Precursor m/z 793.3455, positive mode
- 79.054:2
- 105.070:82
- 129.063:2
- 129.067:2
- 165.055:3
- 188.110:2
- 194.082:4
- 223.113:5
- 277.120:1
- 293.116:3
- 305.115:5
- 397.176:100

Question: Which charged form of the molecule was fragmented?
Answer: [2M+H]+
Question: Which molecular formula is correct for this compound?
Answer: C22H24N2O5
Question: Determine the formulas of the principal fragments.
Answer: 397.176 C22H25N2O5+, 305.115 C15H17N2O5+, 194.082 C10H12NO3+, 105.070 C8H9+
Question: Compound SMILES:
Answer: Cc1ccc(CN2C(=O)CCC2C(=O)NCc2cccc(OCC(=O)O)c2)cc1
Question: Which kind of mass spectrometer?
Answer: Bruker timsTOF Pro 2
Question: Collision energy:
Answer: 20/40/60 eV combined
Question: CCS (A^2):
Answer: 274.9
